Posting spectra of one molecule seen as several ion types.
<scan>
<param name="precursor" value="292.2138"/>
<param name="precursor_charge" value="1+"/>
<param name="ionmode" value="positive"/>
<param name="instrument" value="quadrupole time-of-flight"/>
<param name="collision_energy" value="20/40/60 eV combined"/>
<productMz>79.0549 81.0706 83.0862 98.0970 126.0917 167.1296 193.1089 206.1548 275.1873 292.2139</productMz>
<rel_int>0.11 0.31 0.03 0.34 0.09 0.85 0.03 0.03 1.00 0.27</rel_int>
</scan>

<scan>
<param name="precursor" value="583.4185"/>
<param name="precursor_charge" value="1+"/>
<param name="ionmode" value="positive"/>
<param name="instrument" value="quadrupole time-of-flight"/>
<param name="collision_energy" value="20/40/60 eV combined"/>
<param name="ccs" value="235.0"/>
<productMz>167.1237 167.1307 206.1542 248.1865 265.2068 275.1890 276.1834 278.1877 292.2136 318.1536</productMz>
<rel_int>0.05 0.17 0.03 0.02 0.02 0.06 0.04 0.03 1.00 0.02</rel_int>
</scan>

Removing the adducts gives 291.2065 from 292.2138 as [M+H]+, 291.2056 from 583.4185 as [2M+H]+.
- Formula: C15H25N5O
- Can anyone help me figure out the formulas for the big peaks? from the [2M+H]+ precursor, 292.2136 C15H26N5O+; 276.1834 C14H22N5O+; 275.1890 C15H23N4O+; 167.1307 C8H15N4+
- Structure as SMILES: NC1CCCC(C(=O)N2CCCC(Cn3cncn3)C2)C1
- Best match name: 3-{3-[(1H-1,2,4-triazol-1-yl)methyl]piperidine-1-carbonyl}cyclohexan-1-amine
